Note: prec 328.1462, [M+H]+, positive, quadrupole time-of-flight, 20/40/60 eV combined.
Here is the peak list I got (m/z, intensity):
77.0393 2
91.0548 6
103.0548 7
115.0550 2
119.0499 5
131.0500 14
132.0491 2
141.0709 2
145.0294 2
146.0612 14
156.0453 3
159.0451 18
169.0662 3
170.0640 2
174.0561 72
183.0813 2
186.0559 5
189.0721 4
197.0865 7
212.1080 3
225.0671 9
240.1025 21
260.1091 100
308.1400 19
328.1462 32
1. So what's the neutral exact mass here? 327.1383
2. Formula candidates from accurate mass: C20H22ClNO (-0.2 ppm), C18H18FN3O2 (+1.9 ppm), C16H23FNO3P (-3.2 ppm), C13H19ClFN7 (+4.5 ppm), C14H24ClF2NO3 (-7.2 ppm); 42 CHNOPSFCl formulas within 10 ppm
3. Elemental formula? C18H18FN3O2
4. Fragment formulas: 308.1400 C18H18N3O2+, 260.1091 C15H15FNO2+, 240.1025 C15H14NO2+, 174.0561 C10H8NO2+, 159.0451 C10H7O2+
5. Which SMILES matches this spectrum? O=C(NCC1(CF)CC1)c1oc2ccccc2c1Cn1cccn1
6. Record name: N-{[1-(fluoromethyl)cyclopropyl]methyl}-3-[(1H-pyrazol-1-yl)methyl]-1-benzofuran-2-carboxamide
